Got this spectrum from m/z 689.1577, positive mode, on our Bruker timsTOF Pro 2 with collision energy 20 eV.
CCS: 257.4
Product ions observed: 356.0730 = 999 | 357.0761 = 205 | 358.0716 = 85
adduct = [2M+Na]+
formula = C17H16FNO3S
